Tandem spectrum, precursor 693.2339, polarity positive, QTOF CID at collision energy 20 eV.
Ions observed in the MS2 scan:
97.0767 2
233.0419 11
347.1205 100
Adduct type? [2M+H]+
Determine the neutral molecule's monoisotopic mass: 346.1129
Formula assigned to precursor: C36H33F4N4O6+
MS2 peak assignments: 347.1205 C18H17F2N2O3+
Looking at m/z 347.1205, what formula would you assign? C18H17F2N2O3+
What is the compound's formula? C18H16F2N2O3
What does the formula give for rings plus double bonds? 11
Q: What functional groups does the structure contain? amide; lactam; benzene ring; aryl fluoride
What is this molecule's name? 1-[4-(2,4-difluorophenoxy)benzoyl]-1,4-diazepan-5-one
Putative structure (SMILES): O=C(c1ccc(Oc2ccc(F)cc2F)cc1)N1CCNC(=O)CC1
